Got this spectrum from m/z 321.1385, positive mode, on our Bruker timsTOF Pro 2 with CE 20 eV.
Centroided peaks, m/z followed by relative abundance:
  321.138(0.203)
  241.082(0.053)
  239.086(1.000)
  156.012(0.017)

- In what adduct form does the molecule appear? [M+H]+
- Neutral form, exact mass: 320.1307
- Give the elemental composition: C15H20N4O2S
- Double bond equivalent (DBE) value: 8
- Present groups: amide; methoxy; pyrrolidine; pyrazole; thiazole
- What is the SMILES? COCc1nc(C(=O)N2CCCC2Cn2cc(C)cn2)cs1
- Record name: 2-(methoxymethyl)-4-{2-[(4-methyl-1H-pyrazol-1-yl)methyl]pyrrolidine-1-carbonyl}-1,3-thiazole
